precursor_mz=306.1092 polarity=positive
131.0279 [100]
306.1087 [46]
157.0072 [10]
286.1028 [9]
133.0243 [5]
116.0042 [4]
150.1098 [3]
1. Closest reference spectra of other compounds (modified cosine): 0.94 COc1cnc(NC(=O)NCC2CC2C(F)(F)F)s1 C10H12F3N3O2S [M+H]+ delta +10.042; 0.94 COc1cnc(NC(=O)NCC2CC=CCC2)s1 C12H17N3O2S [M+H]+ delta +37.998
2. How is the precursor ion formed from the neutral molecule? [M+H]+
3. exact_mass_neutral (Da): 305.1010
4. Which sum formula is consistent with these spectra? C12H17F2N3O2S
5. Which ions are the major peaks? 286.1028 C12H17FN3O2S+, 157.0072 C5H5N2O2S+, 131.0279 C4H7N2OS+
6. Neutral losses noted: FH (hydrogen fluoride) to 286.1028
7. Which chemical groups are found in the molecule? methoxy; urea; thiazole
8. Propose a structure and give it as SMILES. COc1cnc(NC(=O)NCCC2CCC(F)(F)C2)s1
9. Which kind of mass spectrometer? Bruker timsTOF Pro 2
10. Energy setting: 20 eV
11. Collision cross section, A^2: 167.8
